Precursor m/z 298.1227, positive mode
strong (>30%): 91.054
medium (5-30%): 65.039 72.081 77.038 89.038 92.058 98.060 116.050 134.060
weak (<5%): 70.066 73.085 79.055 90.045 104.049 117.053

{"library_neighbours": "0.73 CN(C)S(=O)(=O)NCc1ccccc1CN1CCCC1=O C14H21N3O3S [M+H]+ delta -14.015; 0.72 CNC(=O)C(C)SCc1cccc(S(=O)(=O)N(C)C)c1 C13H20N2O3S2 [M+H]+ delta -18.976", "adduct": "[M+H]+", "candidate_formulas": "C21H15NO (+0.2 ppm), C13H19N3O3S (+2.4 ppm), C11H21F2N3S2 (+3.1 ppm), C13H22ClF2NS (+8.3 ppm), C13H16FN3O4 (+9.9 ppm); 31 CHNOPSFCl formulas within 10 ppm", "formula": "C13H19N3O3S", "smiles": "CNS(=O)(=O)c1cccc(CNC(=O)N2CCCC2)c1", "instrument": "Bruker timsTOF Pro 2", "collision_energy": "60 eV", "ccs": "169.9"}
